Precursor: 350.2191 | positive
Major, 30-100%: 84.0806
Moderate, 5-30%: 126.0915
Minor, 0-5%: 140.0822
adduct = [M+H]+
candidate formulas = C17H27N5O3 (+1.2 ppm), C17H27F4N3 (-6.5 ppm), C15H26F3N5O (+8.2 ppm); 18 CHNOPSFCl formulas within 10 ppm
formula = C17H27N5O3
fragments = 126.0915 C7H12NO+, 84.0806 C5H10N+
diagnostic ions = 84.0806 = tetrahydropyridinium (piperidine type)
smiles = O=C(C)N1CCCCC1CC(=O)N1CCOC(c2nc(CC)n[nH]2)C1
name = 2-(1-acetylpiperidin-2-yl)-1-[2-(3-ethyl-1H-1,2,4-triazol-5-yl)morpholin-4-yl]ethan-1-one
instrument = Bruker timsTOF Pro 2
collision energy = 60 eV
ccs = 179.6
